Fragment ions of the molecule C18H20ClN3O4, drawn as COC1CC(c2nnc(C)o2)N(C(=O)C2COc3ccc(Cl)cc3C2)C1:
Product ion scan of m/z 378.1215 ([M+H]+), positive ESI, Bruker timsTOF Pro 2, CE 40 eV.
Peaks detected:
68.0495(342)
85.0397(179)
100.0760(999)
103.0550(53)
132.0578(57)
139.0315(137)
167.0267(244)
CCS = 180.1
